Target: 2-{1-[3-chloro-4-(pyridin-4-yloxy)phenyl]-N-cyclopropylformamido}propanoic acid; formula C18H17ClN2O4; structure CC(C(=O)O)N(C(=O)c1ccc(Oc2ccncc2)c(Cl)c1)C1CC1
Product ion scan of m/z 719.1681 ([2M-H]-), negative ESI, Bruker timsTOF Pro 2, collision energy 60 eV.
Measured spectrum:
92.0493;52 = C6H6N-,94.0289;313 = C5H4NO-,150.0116;68,177.0118;153 = C10H6ClO-,218.0378;216 = C12H9ClNO-,251.0796;217,251.1188;697 = C16H15N2O-,279.1135;999 = C17H15N2O2-
